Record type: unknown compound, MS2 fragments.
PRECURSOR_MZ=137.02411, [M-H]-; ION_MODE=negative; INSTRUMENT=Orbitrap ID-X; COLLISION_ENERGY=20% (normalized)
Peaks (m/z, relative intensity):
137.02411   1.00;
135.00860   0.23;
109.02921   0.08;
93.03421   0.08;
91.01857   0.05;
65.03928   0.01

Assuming [M-H]-, subtracting the adduct gives 137.02411 + 1.0073 = 138.0314 Da for the neutral.
2 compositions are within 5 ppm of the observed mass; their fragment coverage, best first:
C7H6O3 -2.2 ppm, 100%
C5H8F2S -0.7 ppm, 52%
Peak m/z 109.02921 is consistent with C6H5O2-, a subformula of C7H6O3 but not of C5H8F2S.
The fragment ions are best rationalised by C7H6O3 (delta -2.2 ppm, RDBE 5).
Peak-by-peak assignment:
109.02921 C6H5O2-, loss of carbon monoxide (CO)
93.03421 C6H5O-, loss of CO2
91.01857 C6H3O-, loss of CH2O2
Which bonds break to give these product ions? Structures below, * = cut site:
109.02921 *c1ccc(O)cc1O
Identified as 2,4-DIHYDROXYBENZALDEHYDE (C7H6O3); SMILES: O=Cc1ccc(O)cc1O
Biosynthetic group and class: Shikimates and Phenylpropanoids > Phenolic acids (C6-C1) > Simple phenolic acids
